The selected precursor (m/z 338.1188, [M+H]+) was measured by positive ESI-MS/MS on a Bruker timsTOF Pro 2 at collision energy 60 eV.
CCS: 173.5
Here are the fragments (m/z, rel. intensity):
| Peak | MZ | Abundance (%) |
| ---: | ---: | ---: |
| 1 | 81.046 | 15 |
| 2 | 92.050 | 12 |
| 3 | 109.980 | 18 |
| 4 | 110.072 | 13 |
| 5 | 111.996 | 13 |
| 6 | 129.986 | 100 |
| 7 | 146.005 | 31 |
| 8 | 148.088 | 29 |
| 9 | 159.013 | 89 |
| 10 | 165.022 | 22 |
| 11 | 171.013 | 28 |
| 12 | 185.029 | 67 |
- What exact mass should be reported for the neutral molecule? 337.1106
- Identify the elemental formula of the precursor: C15H18ClFN5O+
- Determine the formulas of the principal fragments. 185.029 C8H7ClFN2+, 171.013 C7H5ClFN2+, 159.013 C6H5ClFN2+, 129.986 C5H2ClFN+
- Can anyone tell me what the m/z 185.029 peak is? C8H7ClFN2+
- Which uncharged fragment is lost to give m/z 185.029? C7H11N3O
- Chemical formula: C15H17ClFN5O
- RDBE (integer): 9
- Structural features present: aniline nitrogen, pyridine, aryl fluoride, aryl chloride
- Which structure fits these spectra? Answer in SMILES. Fc1cc(Cl)cnc1NCC1CCC(c2nc(C3CC3)n[nH]2)O1
